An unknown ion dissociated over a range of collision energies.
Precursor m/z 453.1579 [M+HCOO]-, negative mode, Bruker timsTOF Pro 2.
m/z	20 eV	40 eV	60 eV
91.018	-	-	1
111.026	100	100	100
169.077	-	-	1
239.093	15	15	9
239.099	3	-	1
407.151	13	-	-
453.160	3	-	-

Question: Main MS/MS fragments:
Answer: 407.151 C22H20FN4O3-; 111.026 C6H4FO-
Question: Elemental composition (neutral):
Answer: C22H21FN4O3
Question: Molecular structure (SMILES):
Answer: Cc1cc(C)cc(-n2ncc3c(=O)n(CC(O)COc4ccc(F)cc4)cnc32)c1
